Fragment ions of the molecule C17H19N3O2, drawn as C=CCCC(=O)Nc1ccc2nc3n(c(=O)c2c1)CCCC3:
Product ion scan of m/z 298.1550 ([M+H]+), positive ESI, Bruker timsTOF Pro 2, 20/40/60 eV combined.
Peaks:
MZ = [174.0673, 175.0744, 188.0952, 214.1073, 215.1060, 216.1130, 217.1030, 228.1142, 242.0931, 256.1089, 298.1561];
h = [31, 63, 163, 64, 200, 175, 83, 59, 27, 392, 1000];
ann = ["C9H8N3O+", "", "C11H12N2O+", "", "", "C12H14N3O+", "", "C13H14N3O+", "C13H12N3O2+", "C14H14N3O2+", "C17H20N3O2+"]
